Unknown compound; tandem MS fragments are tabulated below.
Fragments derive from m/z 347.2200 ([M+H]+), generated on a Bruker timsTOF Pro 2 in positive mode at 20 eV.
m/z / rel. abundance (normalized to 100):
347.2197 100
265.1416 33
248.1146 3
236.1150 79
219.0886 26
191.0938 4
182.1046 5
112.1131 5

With [M+H]+ as the ion type, we get M = 347.2200 - 1.0073 = 346.2127.
Formula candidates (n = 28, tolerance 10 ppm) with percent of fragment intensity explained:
C15H31N4O3P -1.9 ppm, 100%
C16H31ClN4O2 -2.4 ppm, 100%
C17H26N6O2 +2.9 ppm, 100%
C12H27ClN10 +5.4 ppm, 100%
Tied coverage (C17H26N6O2 / C12H27ClN10). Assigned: C17H26N6O2 | +2.9 ppm | RDBE 8
Peak-by-peak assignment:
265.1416 C11H17N6O2+, loss of C6H10
236.1150 C10H14N5O2+, loss of C7H13N
219.0886 C10H11N4O2+, loss of C7H16N2
191.0938 C9H11N4O+, loss of C8H16N2O
182.1046 C7H12N5O+, loss of C10H15NO
112.1131 C7H14N+, loss of C10H13N5O2
Annotated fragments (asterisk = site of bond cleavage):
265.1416 *N1CC(C(=O)N2Cc3nnc(C)n3CC2C(N)=O)C1
182.1046 *N1Cc2nnc(C)n2CC1C(N)=O
What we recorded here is 7-(1-cyclohexylazetidine-3-carbonyl)-3-methyl-5H,6H,7H,8H-[1,2,4]triazolo[4,3-a]pyrazine-6-carboxamide, with formula C17H26N6O2 and SMILES Cc1nnc2n1CC(C(N)=O)N(C(=O)C1CN(C3CCCCC3)C1)C2.
